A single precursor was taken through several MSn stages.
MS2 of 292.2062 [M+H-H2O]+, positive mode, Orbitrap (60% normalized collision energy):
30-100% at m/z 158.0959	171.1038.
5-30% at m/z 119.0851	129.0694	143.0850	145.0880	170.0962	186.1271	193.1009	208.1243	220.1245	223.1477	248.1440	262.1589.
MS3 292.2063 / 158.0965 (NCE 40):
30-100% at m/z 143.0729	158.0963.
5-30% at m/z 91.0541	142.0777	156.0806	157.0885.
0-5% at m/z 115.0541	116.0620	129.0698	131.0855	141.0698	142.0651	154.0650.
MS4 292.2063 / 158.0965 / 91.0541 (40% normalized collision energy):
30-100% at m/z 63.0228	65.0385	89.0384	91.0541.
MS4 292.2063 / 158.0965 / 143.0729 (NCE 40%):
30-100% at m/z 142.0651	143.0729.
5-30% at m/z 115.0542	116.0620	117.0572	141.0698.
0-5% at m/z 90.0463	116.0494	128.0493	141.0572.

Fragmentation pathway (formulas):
C21H26N+, minus C10H14 gives C11H12N+, minus C4H5N gives C7H7+
C21H26N+, minus C10H14 gives C11H12N+, minus CH3 gives C10H9N+
1. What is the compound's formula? C21H27NO
2. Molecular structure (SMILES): Cc1cc(C)cc(C(O)(c2cc(C)cc(C)c2)C2CCCN2)c1
